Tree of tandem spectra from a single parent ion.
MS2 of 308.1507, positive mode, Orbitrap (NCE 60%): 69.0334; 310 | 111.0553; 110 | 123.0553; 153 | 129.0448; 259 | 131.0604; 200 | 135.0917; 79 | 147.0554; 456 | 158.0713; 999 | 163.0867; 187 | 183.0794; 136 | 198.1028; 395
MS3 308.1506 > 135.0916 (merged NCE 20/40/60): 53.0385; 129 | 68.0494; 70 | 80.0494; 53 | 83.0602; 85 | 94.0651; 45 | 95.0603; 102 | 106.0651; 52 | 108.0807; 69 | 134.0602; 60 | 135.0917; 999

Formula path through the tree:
C17H18N5O+ -(C9H7N3O)-> C8H11N2+
{"adduct": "[M+H]+", "formula": "C17H17N5O", "smiles": "Cc1ccc(=O)n(CC2CN(c3cnc4ccccc4n3)C2)n1"}
